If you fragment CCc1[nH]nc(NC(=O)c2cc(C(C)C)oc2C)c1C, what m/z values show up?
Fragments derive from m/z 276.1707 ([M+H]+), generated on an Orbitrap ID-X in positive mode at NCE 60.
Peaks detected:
S (over 30%)	43.018 69.033 83.049 [C5H7O+] 86.060 124.050 [C5H6N3O+] 138.091 [C8H12NO+] 140.107 [C8H14NO+] 151.075 [C9H11O2+]
M (5 to 30%)	55.054 [C4H7+] 81.069 [C6H9+] 98.060 [C5H8NO+]
